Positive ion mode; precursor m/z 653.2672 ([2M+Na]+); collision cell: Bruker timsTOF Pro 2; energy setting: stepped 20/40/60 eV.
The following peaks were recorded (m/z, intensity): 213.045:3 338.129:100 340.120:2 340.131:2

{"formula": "C17H21N3OS", "groups": "amide, tertiary amine, benzene ring, piperidine, thiazole", "name": "N-(4-methyl-5-phenyl-1,3-thiazol-2-yl)-2-(piperidin-1-yl)acetamide", "smiles": "Cc1nc(NC(=O)CN2CCCCC2)sc1-c1ccccc1"}
